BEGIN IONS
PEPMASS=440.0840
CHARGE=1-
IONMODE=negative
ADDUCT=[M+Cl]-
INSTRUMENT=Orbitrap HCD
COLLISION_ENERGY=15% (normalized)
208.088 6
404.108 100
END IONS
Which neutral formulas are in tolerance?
C14H15N9O6 (+0.2 ppm), C22H19N3O3S (-0.3 ppm), C21H21ClFNO4 (+0.7 ppm); 85 CHNOPSFCl formulas within 5 ppm
What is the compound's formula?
C22H19N3O3S
Functional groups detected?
amide; sulfone; benzene ring; imidazole
Structure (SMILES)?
CCS(=O)(=O)c1ccccc1C(=O)Nc1ccccc1-c1nc2ccccc2[nH]1
